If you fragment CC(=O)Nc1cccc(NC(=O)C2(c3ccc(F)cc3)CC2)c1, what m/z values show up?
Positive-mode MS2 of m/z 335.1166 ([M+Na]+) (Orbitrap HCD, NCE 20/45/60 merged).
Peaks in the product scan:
- Abundant (>30%): 85.0519 [C4H7NO+] 335.1161 [C18H17FN2NaO2+] 272.0699 155.0271
- Less abundant (5-30%): 318.1117 171.0223 126.9958 56.0492 [C3H6N+] 100.0390 290.0804 84.0440 [C4H6NO+]
- Low abundance (<5%): 173.0378 [C9H7FNaO+]
